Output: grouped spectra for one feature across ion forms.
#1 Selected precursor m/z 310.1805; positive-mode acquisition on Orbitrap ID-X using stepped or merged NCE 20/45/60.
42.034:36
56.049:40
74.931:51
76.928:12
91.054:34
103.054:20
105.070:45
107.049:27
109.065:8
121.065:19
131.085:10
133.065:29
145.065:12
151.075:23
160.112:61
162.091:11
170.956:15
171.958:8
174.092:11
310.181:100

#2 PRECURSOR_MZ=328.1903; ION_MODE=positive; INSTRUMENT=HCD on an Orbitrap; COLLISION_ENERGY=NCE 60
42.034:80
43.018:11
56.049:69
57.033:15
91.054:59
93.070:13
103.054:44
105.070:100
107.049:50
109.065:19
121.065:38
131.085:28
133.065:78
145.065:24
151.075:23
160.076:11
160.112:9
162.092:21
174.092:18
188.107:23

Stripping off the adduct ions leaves 327.1838 from 310.1805 as [M+H-H2O]+, 327.1830 from 328.1903 as [M+H]+.
Formula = C20H25NO3
Fragments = from the [M+H]+ precursor, 133.065 C9H9O+; 105.070 C8H9+; 91.054 C7H7+; 56.049 C3H6N+; 42.034 C2H4N+
Class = Organoheterocyclic compounds > Piperidines > Phenylpiperidines
Smiles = C(O)(c1ccc(O)cc1)C(C)N1CCC(O)(c2ccccc2)CC1
Name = Traxoprodil
